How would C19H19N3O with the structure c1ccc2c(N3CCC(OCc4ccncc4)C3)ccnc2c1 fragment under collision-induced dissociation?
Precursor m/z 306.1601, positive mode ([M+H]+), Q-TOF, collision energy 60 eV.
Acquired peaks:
[157.077,100](C10H9N2+) [156.069,69](C10H8N2+) [129.058,24](C9H7N+) [130.065,14](C9H8N+) [143.074,13](C10H9N+) [169.077,12](C11H9N2+)
[213.103,10](C13H13N2O+) [197.108,9](C13H13N2+) [183.092,8](C12H11N2+) [180.082,7](C13H10N+)
Ion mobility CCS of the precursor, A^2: 165.3
